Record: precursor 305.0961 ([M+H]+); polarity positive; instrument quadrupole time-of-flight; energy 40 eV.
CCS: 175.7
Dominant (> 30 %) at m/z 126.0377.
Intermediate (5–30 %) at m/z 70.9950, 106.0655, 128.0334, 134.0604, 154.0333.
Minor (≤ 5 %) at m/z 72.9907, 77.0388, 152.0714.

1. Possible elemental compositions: C11H19ClF2O5 (-0.3 ppm), C15H16N2O3S (+2.2 ppm), C10H17ClN6OS (+5.0 ppm), C15H19ClF2S (+8.0 ppm); 59 CHNOPSFCl formulas within 10 ppm
2. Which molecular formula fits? C15H16N2O3S
3. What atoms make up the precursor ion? C15H17N2O3S+
4. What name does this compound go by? 5-[2-(2-ethyl-1,3-thiazol-4-yl)acetamido]-2-methylbenzoic acid
5. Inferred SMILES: CCc1nc(CC(=O)Nc2ccc(C)c(C(=O)O)c2)cs1
